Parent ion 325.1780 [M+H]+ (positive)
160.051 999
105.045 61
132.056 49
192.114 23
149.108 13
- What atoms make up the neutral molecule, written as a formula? C17H20N6O
- Unsaturation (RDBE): 11
- Please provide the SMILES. n1cccn2nc(C)c(C(=O)N3CCCC(c4cc(C)[nH]n4)C3)c12
- MS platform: Bruker timsTOF Pro 2
- Which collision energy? 40 eV
- CCS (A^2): 175.0
